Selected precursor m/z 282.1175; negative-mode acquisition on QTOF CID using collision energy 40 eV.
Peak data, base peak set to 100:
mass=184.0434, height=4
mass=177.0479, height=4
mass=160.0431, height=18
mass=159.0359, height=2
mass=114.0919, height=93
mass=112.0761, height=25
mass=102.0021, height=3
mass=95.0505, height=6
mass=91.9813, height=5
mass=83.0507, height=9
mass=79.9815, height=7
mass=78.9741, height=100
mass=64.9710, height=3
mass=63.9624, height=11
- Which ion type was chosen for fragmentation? [M-H]-
- What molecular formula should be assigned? C14H21NO3S
- Which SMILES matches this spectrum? Cc1ccccc1CS(=O)(=O)NCC1CCCC1O
- Record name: N-[(2-hydroxycyclopentyl)methyl]-1-(2-methylphenyl)methanesulfonamide
